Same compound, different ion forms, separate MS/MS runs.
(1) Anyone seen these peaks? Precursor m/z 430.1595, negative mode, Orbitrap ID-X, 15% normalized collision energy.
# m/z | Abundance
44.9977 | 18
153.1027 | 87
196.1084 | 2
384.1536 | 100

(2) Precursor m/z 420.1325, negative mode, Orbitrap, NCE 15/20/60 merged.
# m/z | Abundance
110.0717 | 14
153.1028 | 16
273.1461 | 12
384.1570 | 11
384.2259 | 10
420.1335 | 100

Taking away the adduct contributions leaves 385.1613 from 430.1595 as [M+HCOO]-; 385.1631 from 420.1325 as [M+Cl]-.
1. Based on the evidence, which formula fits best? C18H22F3N3O3
2. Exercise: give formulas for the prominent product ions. from the [M+Cl]- precursor, 384.1570 C18H21F3N3O3-
3. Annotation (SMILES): O=C(NC1CC1)C1CCCN1C(=O)NCCc1ccc(OC(F)(F)F)cc1
